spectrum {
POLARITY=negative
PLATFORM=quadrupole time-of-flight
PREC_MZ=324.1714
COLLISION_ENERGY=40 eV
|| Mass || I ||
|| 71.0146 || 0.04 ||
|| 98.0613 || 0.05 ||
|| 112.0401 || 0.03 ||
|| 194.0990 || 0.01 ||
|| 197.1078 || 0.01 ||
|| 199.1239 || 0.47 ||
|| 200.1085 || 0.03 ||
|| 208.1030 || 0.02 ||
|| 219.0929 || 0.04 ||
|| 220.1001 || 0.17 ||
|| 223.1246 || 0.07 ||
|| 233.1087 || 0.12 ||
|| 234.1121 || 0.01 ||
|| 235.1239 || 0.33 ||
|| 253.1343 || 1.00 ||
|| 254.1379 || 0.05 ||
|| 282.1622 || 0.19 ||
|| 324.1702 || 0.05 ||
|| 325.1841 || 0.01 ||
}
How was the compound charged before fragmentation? [M-H]-
Fragment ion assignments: 282.1622 C17H20N3O-; 253.1343 C16H17N2O-; 235.1239 C16H15N2-; 233.1087 C16H13N2-; 223.1246 C15H15N2-; 220.1001 C15H12N2-; 199.1239 C13H15N2-; 98.0613 C5H8NO-
What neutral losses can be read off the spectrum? C2H2O (ketene) to 282.1622
Provide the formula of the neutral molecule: C19H23N3O2
How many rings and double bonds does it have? 10
Functional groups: amide; benzene ring; pyridine
Tentative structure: CC(=O)N1CC(C(=O)Nc2c(C(C)C)c(C)nc3ccccc23)C1
